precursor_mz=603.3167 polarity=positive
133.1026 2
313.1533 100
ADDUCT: [2M+Na]+
NEUTRAL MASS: 290.1630
FORMULA: C16H22N2O3
SMILES: Cc1ccc(C(C)(C)C(=O)N2CCOC(C(N)=O)C2)cc1
INSTRUMENT: Bruker timsTOF Pro 2
COLLISION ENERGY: 60 eV
CCS: 243.6
